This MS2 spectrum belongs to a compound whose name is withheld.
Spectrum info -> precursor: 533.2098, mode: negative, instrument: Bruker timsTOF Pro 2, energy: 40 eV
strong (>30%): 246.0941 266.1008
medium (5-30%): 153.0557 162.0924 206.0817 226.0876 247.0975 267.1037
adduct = [2M-H]-
formula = C11H16F3NO3
groups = carboxylic acid, amide, trifluoromethyl
smiles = CN(CC(F)(F)F)C(=O)C1CCCC(C(=O)O)C1
